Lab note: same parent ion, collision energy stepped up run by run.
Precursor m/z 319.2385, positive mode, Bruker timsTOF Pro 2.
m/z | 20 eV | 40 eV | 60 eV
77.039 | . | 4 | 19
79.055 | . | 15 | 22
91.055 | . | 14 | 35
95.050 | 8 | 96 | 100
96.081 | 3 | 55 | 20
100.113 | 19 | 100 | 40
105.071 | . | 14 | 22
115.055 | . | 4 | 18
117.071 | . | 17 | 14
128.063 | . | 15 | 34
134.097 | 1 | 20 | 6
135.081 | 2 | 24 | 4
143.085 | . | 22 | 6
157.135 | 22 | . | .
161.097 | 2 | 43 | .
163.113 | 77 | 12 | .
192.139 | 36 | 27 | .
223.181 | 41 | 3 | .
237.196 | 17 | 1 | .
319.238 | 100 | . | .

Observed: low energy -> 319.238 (C19H31N2O2+) base peak; high energy -> 95.050 (C6H7O+) base peak.
- What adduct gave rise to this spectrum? [M+H]+
- What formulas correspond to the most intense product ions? 237.196 C14H25N2O+; 223.181 C13H23N2O+; 192.139 C12H18NO+; 163.113 C11H15O+; 161.097 C11H13O+; 157.135 C8H17N2O+; 143.085 C11H11+; 135.081 C9H11O+
- Based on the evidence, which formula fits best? C19H30N2O2
- Putative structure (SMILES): Cc1ccc(C2CCCCCN2CC(=O)N2CCCC(C)C2)o1
